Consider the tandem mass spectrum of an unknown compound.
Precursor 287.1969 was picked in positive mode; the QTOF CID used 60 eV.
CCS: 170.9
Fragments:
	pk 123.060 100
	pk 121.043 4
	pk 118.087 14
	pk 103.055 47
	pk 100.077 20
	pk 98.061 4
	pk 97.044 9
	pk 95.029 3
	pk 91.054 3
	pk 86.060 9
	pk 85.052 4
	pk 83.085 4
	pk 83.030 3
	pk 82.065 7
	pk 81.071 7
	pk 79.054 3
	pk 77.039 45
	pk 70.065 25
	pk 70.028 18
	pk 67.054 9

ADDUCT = [M+H]+
FORMULA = C14H26N2O4
GROUPS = alcohol; urea; morpholine
SMILES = OCC1COCCN1C(=O)NCC1CCC(C)(C)CO1
